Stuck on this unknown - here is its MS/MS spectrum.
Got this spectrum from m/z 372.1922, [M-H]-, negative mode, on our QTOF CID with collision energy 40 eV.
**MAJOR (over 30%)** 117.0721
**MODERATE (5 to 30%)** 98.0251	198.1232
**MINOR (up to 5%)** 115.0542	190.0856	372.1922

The [M-H]- assignment implies a neutral mass of 372.1922 + 1.0073 = 373.1995 Da.
Accurate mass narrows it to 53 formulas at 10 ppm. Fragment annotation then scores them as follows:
C14H28N7O3P +0.9 ppm, 100%
C20H27N3O4 -1.8 ppm, 100%
C16H23N9O2 +5.4 ppm, 100%
Both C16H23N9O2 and C20H27N3O4 rationalize the MS/MS pattern to the same extent, and the correct formula is C20H27N3O4 (-1.8 ppm, RDBE 9).
Fragment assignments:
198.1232 C9H16N3O2-, loss of C11H10O2
117.0721 C9H9-, loss of C11H17N3O4
98.0251 C4H4NO2-, loss of C16H22N2O2
Fragment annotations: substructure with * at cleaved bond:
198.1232 *N(*)C(=O)C1CC(=O)N(CCN(C)C)C1
Here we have rac-(3R,4S)-1-{1-[2-(dimethylamino)ethyl]-5-oxopyrrolidine-3-carbonyl}-4-phenylpyrrolidine-3-carboxylic acid, C20H27N3O4, whose SMILES is CN(C)CCN1CC(C(=O)N2CC(C(=O)O)C(c3ccccc3)C2)CC1=O.
